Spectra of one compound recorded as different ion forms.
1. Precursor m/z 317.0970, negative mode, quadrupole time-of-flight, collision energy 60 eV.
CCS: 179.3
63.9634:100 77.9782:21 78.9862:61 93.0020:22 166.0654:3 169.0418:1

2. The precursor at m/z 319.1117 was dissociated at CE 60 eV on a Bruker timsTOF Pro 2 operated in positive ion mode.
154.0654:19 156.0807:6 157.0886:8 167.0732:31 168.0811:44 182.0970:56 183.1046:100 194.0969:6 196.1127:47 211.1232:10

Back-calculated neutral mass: 318.1043 from 317.0970 as [M-H]-; 318.1044 from 319.1117 as [M+H]+.
Question: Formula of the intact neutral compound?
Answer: C16H18N2O3S
Question: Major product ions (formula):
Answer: from the [M-H]- precursor, 93.0020 C2H5O2S-, 78.9862 CH3O2S-, 77.9782 CH2O2S-, 63.9634 O2S-
Question: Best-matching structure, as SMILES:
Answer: CS(=O)(=O)CCNC(=O)c1cc(C2CC2)nc2ccccc12
